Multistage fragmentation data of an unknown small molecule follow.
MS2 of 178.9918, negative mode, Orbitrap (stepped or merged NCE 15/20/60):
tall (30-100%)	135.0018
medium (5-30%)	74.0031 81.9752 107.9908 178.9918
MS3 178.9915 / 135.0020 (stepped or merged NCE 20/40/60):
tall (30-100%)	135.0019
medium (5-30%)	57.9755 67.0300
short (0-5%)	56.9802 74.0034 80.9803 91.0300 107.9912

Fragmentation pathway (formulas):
C7H3N2O2S-, minus CO2 gives C6H3N2S-
ADDUCT	[M-H]-
FORMULA	C7H4N2O2S
SMILES	O=C(O)c1ncnc2sccc12
